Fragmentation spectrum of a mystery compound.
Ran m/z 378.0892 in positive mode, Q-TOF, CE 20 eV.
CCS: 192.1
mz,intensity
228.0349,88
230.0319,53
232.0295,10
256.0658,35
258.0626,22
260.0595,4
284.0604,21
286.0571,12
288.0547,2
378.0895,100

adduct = [M+H]+
fragments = 284.0604 C14H16Cl2NO+; 256.0658 C13H16Cl2N+; 228.0349 C11H12Cl2N+
formula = C17H17Cl2N5O
rdbe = 11
groups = amide, nitrile, benzene ring, piperidine, aryl chloride
smiles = CC(C(=O)N1CCC(c2c(Cl)cccc2Cl)CC1)n1cnc(C#N)n1
name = 1-{1-[4-(2,6-dichlorophenyl)piperidin-1-yl]-1-oxopropan-2-yl}-1H-1,2,4-triazole-3-carbonitrile
